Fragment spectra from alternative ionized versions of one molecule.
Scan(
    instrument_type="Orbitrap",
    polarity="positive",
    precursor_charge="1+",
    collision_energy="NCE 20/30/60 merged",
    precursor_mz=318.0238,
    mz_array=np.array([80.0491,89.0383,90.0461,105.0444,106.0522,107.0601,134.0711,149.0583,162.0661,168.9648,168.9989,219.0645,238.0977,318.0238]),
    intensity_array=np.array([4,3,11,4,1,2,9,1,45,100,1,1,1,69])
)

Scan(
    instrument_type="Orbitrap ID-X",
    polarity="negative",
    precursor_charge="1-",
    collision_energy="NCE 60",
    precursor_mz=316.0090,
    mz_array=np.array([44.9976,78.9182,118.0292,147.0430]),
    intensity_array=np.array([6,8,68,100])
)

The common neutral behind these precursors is 317.0165 from 318.0238 as [M+H]+; 317.0163 from 316.0090 as [M-H]-.
- What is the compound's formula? C14H12BrN3O
- Annotate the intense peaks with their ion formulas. from the [M+H]+ precursor, 168.9648 C7H6Br+; 162.0661 C8H8N3O+; 134.0711 C7H8N3+; 105.0444 C6H5N2+; 90.0461 C7H6+
- Tentative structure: Brc1ccc(CNc2cc(-c3ccco3)[nH]n2)cc1
